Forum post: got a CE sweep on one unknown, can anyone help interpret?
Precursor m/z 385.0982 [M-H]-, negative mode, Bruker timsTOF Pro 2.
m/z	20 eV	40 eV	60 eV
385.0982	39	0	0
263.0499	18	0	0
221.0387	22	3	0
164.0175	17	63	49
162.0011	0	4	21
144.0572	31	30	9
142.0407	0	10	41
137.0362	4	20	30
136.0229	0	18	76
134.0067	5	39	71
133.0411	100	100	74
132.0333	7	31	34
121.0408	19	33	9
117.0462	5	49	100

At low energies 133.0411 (C7H5N2O-) dominates the spectrum; 117.0462 (C7H5N2-) does so at high energies.
Question: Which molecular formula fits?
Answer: C18H18N4O4S
Question: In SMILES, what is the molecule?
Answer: O=C(CN1C(=O)CSc2ccccc21)NCCNc1ccccc1[N+](=O)[O-]
